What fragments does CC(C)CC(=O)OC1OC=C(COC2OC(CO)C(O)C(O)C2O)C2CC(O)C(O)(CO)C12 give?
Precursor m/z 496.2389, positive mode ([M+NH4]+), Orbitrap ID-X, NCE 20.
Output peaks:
**> 30 %** 197.081 [C10H13O4+]
**5–30 %** 179.071 [C10H11O3+]
**≤ 5 %** 161.060 [C10H9O2+], 214.108, 151.076 [C9H11O2+]
